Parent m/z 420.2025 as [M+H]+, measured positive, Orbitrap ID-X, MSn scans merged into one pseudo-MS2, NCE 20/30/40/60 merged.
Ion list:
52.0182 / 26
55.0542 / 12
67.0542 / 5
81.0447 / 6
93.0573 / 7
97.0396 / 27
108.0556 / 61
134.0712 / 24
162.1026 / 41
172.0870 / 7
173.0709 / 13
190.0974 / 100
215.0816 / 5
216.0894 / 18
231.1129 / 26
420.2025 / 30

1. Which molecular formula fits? C23H25N5O3
2. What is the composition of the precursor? C23H26N5O3+
3. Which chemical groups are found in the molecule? amide, methoxy, benzene ring, pyridine, piperidine
4. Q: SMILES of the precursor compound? COc1cc(OC)cc(-c2cccc(NC(=O)C3CCN(c4cnccn4)CC3)n2)c1
